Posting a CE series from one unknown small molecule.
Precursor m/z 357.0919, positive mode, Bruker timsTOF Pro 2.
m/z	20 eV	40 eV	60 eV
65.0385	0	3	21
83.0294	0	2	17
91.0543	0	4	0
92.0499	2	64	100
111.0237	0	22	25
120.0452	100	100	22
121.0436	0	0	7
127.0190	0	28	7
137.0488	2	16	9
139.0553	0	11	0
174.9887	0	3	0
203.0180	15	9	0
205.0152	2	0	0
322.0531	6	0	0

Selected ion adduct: [M+NH4]+. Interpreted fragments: 203.0180 C8H8FO3S+, 139.0553 C8H8FO+, 111.0237 C6H4FO+, 92.0499 C6H6N+, 83.0294 C5H4F+. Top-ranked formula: C15H14FNO5S. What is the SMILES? CCOc1cc(S(=O)(=O)Nc2cccc(C(=O)O)c2)ccc1F. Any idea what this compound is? 3-(3-ethoxy-4-fluorobenzenesulfonamido)benzoic acid.
